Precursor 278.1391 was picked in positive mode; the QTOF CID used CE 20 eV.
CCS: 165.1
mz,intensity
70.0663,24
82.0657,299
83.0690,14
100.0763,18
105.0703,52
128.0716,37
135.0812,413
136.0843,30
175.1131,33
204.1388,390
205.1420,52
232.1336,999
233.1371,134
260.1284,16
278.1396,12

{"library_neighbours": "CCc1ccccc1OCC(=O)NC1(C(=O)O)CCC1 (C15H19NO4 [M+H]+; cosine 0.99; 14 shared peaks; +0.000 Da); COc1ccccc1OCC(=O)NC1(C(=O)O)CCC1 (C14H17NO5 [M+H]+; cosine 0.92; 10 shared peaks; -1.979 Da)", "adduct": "[M+H]+", "neutral_mass": "277.1314", "candidate_formulas": "C15H19NO4 (+1.5 ppm), C16H15N5 (-3.3 ppm), C9H20N5O3P (+5.2 ppm), C16H20FNS (+6.4 ppm); 15 CHNOPSFCl formulas within 10 ppm", "formula": "C15H19NO4", "fragments": "232.1336 C14H18NO2+; 204.1388 C13H18NO+; 135.0812 C9H11O+; 128.0716 C6H10NO2+; 105.0703 C8H9+; 82.0657 C5H8N+", "smiles": "Cc1ccc(OCC(=O)NC2(C(=O)O)CCC2)c(C)c1"}
